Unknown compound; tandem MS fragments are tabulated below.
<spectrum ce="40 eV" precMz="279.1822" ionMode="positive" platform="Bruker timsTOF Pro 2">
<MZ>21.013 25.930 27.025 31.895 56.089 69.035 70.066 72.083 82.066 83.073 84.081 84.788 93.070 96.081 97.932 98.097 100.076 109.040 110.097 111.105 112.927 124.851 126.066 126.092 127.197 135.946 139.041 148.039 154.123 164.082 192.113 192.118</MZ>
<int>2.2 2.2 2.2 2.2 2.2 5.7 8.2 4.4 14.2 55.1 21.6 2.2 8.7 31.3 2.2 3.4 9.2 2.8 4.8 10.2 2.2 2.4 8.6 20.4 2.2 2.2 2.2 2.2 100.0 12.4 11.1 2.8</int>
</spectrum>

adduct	[M+H]+
diagnostic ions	84.081 = tetrahydropyridinium (piperidine type)
formula	C14H22N4O2
rdbe	6
groups	methoxy, tertiary amine, aniline nitrogen, piperidine, pyrimidine
smiles	COc1ccnc(NC2CCN(C3CCOC3)CC2)n1
